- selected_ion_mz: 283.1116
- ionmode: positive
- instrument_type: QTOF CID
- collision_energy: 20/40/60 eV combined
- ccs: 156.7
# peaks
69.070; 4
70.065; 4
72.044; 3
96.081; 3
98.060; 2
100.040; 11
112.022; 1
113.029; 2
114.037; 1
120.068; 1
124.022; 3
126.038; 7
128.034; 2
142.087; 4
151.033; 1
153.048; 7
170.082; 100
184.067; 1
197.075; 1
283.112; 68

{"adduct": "[M+H]+", "formula": "C13H18N2O3S", "smiles": "Cc1csc(C2CN(C3CC(C)OC3=O)CCO2)n1"}
